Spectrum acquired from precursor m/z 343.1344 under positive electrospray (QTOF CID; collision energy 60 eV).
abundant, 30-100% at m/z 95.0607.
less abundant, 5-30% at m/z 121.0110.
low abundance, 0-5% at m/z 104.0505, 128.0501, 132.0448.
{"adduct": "[M+H]+", "candidate_formulas": "C14H27ClO5S (+1.0 ppm), C17H20F2O5 (-2.2 ppm), C16H18N6OS (+2.5 ppm), C14H21F3O6 (-5.6 ppm); 72 CHNOPSFCl formulas within 10 ppm", "formula": "C16H18N6OS", "groups": "amide; tertiary amine; benzene ring; imidazole", "smiles": "CN(Cc1nnc(C(=O)Nc2ccccc2)s1)Cc1nccn1C"}
